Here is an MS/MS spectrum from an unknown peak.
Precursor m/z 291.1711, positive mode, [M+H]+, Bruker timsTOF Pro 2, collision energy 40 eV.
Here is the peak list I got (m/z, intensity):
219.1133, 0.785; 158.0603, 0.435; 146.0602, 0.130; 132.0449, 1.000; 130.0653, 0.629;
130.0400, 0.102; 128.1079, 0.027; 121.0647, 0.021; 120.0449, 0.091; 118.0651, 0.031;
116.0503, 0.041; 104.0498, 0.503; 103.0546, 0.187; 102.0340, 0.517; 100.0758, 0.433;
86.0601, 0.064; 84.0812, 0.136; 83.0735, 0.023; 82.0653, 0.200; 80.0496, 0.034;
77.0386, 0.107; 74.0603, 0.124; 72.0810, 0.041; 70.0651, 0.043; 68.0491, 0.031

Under [M+H]+, neutral M equals 291.1711 - 1.0073 = 290.1638 Da.
15 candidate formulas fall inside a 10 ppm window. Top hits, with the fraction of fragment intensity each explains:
C9H22N8OS +0.3 ppm, 36%
C16H22N2O3 +2.7 ppm, 98%
C14H19FN6 -5.9 ppm, 56%
C9H19FN8O2 +8.0 ppm, 44%
Since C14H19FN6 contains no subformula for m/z 219.1133, and C16H22N2O3 yields C12H15N2O2+, the latter is preferred.
The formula C16H22N2O3 best accounts for the observed fragments, at +2.7 ppm and RDBE 7.
Interpreting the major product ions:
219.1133 C12H15N2O2+, loss of C4H8O
158.0603 C10H8NO+, loss of C6H15NO2
132.0449 C8H6NO+, loss of C8H17NO2
130.0653 C9H8N+, loss of C7H15NO3
104.0498 C7H6N+, loss of C9H17NO3
102.0340 C7H4N+, loss of C9H19NO3
100.0758 C5H10NO+, loss of C11H13NO2; methylene-morpholinium
Fragment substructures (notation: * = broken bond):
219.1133 *CCN(*)CC(O)COc1ccc(C#N)cc1
158.0603 *CC(*)COc1ccc(C#N)cc1
132.0449 *COc1ccc(C#N)cc1
104.0498 *c1ccc(C#N)cc1
Candidate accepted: CC1(C)COCCN1CC(O)COc1ccc(C#N)cc1, C16H22N2O3.
